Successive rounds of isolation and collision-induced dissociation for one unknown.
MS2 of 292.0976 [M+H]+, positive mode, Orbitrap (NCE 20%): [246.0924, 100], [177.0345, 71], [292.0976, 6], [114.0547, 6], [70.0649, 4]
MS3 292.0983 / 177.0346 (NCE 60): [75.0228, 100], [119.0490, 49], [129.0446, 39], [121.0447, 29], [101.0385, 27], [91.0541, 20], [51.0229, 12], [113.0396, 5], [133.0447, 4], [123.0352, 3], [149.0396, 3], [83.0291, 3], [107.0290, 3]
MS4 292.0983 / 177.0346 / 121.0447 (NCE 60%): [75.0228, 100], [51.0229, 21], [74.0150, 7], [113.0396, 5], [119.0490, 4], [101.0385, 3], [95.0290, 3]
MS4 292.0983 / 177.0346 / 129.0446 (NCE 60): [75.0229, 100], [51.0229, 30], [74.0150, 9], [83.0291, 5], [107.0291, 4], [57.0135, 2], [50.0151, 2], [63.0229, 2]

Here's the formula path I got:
C15H15FNO4+, minus C5H9NO2 gives C10H6FO2+, minus C2O2 gives C8H6F+
Molecular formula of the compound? C15H14FNO4. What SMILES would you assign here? C1CCN(C(=O)c2oc3c(F)cccc3c2C)C1C(=O)O.
